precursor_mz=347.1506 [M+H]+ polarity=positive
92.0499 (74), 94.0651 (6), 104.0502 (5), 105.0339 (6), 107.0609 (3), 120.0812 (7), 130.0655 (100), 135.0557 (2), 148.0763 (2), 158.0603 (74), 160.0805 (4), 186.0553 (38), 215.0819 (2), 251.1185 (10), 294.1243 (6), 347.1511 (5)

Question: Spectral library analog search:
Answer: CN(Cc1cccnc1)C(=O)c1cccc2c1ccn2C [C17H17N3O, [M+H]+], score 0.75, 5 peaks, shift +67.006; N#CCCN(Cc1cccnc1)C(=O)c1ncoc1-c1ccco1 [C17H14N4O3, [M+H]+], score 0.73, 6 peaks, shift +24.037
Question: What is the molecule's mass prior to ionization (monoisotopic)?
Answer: 346.1430
Question: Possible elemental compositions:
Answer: C20H18N4O2 (+1.0 ppm), C12H19F5N4O2 (+1.5 ppm), C14H24Cl2N6 (-1.8 ppm); 72 CHNOPSFCl formulas within 10 ppm
Question: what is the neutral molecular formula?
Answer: C20H18N4O2
Question: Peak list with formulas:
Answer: 294.1243 C17H16N3O2+; 186.0553 C11H8NO2+; 158.0603 C10H8NO+; 130.0655 C9H8N+; 120.0812 C8H10N+; 104.0502 C7H6N+; 94.0651 C6H8N+; 92.0499 C6H6N+
Question: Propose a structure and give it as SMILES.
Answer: Cc1nc(-c2ccccc2)oc1C(=O)N(CCC#N)Cc1cccnc1
Question: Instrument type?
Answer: Bruker timsTOF Pro 2
Question: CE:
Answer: 40 eV
Question: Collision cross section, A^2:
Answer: 189.1
